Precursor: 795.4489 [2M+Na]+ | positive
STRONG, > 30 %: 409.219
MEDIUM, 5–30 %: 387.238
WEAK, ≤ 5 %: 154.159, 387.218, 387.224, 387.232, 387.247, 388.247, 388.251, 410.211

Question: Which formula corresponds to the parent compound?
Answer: C19H29F3N4O
Question: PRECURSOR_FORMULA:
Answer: C38H58F6N8NaO2+
Question: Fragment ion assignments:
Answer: 409.219 C19H29F3N4NaO+
Question: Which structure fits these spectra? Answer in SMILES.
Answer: Cc1nn(C)c(C)c1C(NC(=O)N1CCCC1CC1CCCC1)C(F)(F)F
Question: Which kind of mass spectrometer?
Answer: Bruker timsTOF Pro 2
Question: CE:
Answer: 60 eV
Question: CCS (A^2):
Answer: 273.0
